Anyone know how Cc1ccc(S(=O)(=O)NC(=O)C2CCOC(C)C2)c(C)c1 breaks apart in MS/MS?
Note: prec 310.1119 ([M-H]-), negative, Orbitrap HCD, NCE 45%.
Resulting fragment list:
41.998/1.00 CNO-
63.962/0.10 O2S-
105.071/0.09 C8H9-
105.960/0.06 CNO3S-
120.082/0.06
121.066/0.83
142.087/0.08 C7H12NO2-
169.033/0.55 C8H9O2S-
184.043/0.36 C8H10NO2S-
292.102/0.33 C15H18NO3S-
310.112/0.79 C15H20NO4S-
